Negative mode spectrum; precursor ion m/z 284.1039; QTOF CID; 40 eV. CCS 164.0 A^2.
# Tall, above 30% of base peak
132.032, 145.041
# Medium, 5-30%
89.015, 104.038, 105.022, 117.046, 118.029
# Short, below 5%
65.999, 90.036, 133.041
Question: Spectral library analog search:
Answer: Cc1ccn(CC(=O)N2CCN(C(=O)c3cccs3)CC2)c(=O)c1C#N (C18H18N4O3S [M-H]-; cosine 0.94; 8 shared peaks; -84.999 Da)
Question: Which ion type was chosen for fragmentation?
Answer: [M-H]-
Question: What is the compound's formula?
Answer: C15H15N3O3
Question: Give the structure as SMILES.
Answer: Cc1ccn(CC(=O)N(C)Cc2ccco2)c(=O)c1C#N
